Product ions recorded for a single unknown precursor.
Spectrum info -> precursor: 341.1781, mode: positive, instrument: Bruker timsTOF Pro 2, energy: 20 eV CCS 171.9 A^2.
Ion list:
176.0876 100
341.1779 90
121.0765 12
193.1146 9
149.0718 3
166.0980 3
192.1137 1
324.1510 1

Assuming [M+H]+, what neutral mass results? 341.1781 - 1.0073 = 340.1708 Da.
Mass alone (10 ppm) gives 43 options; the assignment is C19H21FN4O, error +2.6 ppm, RDBE 11.
Subformula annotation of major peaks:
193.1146 C11H14FN2+, loss of C8H8N2O
176.0876 C11H11FN+, loss of C8H11N3O
166.0980 C8H12N3O+, loss of C11H10FN
149.0718 C8H9N2O+, loss of C11H13FN2
121.0765 C7H9N2+, loss of C12H13FN2O
Candidate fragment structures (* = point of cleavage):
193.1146 *NCCc1cn(C)c2cc(F)ccc12
176.0876 *CCc1cn(C)c2cc(F)ccc12
166.0980 *NC(=O)C1CCc2cn[nH]c2C1
149.0718 *C(=O)C1CCc2cn[nH]c2C1
This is N-[2-(6-fluoro-1-methyl-1H-indol-3-yl)ethyl]-4,5,6,7-tetrahydro-1H-indazole-6-carboxamide (C19H21FN4O): Cn1cc(CCNC(=O)C2CCc3cn[nH]c3C2)c2ccc(F)cc21
